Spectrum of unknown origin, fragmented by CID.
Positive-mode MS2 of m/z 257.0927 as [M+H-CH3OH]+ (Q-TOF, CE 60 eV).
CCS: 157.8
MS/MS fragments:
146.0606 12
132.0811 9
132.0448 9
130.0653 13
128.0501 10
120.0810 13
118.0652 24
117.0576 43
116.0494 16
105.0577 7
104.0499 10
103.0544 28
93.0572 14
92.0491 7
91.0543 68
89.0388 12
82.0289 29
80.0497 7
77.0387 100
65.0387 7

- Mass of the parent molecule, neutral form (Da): 288.1110
- What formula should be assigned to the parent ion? C14H13N2O3+
- Which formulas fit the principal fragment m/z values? 130.0653 C9H8N+, 120.0810 C8H10N+, 118.0652 C8H8N+, 117.0576 C8H7N+, 116.0494 C8H6N+, 103.0544 C8H7+, 82.0289 C4H4NO+, 77.0387 C6H5+
- Which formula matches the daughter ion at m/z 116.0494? C8H6N+
- Interpret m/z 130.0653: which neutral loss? C5H5NO3
- Which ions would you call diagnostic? 77.0387 = phenyl
- Write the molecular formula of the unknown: C15H16N2O4
- Unsaturation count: 9
- Detected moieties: ester; amide; methoxy; benzene ring
- Which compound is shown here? methyl 2,3-dimethyl-5-[2-(1,2-oxazol-3-yl)acetamido]benzoate
- What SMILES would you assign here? COC(=O)c1cc(NC(=O)Cc2ccon2)cc(C)c1C
